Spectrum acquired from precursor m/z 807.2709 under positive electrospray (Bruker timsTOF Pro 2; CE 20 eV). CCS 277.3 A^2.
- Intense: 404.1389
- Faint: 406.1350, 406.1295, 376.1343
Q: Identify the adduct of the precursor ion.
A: [2M+H]+
Q: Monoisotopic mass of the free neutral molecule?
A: 403.1314
Q: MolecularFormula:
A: C18H21N5O4S
Q: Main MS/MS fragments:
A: 404.1389 C18H22N5O4S+
